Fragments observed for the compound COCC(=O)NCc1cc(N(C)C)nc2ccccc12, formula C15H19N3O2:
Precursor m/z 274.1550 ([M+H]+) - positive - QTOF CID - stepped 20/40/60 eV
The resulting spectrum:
DOMINANT, >30%: m/z 274.157
INTERMEDIATE, 5-30%: m/z 130.066 / 156.077 / 157.085 / 185.105 / 186.114 / 200.119 / 201.127
Collision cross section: 165.9
